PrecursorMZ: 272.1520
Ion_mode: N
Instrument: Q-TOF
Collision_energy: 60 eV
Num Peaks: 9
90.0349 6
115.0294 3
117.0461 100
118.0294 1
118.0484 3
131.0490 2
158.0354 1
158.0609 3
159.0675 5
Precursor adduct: [M-H]-
Exact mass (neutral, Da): 273.1590
Can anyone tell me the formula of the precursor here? C14H18N5O-
Which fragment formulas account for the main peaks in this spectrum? 159.0675 C8H7N4-, 117.0461 C7H5N2-, 90.0349 C6H4N-
Which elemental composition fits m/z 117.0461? C7H5N2-
Which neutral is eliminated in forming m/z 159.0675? C6H11NO
Molecular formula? C14H19N5O
Unsaturation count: 8
What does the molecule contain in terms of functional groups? amide; primary amine; benzene ring
Identify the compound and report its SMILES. C(=O)(Nc1ccc(-n2cncn2)cc1)C(N)CC(C)C
